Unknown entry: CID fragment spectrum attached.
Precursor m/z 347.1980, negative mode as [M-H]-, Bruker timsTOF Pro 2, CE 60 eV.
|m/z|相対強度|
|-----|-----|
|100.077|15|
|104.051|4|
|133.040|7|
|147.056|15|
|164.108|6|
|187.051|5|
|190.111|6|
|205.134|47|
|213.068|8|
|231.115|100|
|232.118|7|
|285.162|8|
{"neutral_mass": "348.2049", "precursor_ion": "C19H27N2O4-", "fragments": "231.115 C13H15N2O2-; 205.134 C12H17N2O-; 100.077 C5H10NO-", "formula": "C19H28N2O4", "rdbe": "7", "groups": "amide; methoxy; benzene ring", "smiles": "COC1(C(=O)Nc2cc(NC(=O)C(C)(C)C)ccc2C)CCOCC1"}
